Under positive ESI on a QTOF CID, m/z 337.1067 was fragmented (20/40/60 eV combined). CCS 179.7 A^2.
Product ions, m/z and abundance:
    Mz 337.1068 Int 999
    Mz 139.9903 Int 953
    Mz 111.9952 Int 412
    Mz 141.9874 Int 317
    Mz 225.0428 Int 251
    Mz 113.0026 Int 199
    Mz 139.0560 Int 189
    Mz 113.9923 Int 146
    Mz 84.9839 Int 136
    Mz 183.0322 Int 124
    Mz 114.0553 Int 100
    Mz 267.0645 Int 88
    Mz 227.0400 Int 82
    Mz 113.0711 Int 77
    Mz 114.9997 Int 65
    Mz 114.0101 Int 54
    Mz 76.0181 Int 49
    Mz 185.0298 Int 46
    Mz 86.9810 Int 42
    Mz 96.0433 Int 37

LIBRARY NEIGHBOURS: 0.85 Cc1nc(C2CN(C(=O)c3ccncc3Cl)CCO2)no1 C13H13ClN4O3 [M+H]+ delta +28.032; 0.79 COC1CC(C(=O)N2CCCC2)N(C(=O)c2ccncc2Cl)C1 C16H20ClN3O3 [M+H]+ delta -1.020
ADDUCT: [M+H]+
FORMULA: C15H17ClN4O3
FRAGMENTS: 225.0428 C10H10ClN2O2+; 139.9903 C6H3ClNO+; 111.9952 C5H3ClN+
GROUPS: amide, pyridine, morpholine, aryl chloride
SMILES: CC(C)c1nnc(C2CN(C(=O)c3ccncc3Cl)CCO2)o1
